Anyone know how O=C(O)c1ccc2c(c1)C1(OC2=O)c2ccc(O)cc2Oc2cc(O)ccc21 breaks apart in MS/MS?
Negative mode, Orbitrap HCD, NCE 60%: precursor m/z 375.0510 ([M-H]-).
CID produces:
	215.0861 -- 7.2
	217.0650 -- 8.3
	230.0731 -- 4.1
	231.0811 -- 4.6
	243.0807 -- 8.9 = C18H11O-
	245.0600 -- 17.1
	257.0594 -- 4.0 = C18H9O2-
	258.0673 -- 9.3 = C18H10O2-
	259.0752 -- 12.0 = C18H11O2-
	263.0701 -- 5.7
	272.0471 -- 4.2 = C18H8O3-
	285.0546 -- 100.0 = C19H9O3-
	286.0625 -- 82.6 = C19H10O3-
	287.0700 -- 14.6 = C19H11O3-
	329.0439 -- 59.8 = C20H9O5-
	330.0522 -- 15.9 = C20H10O5-
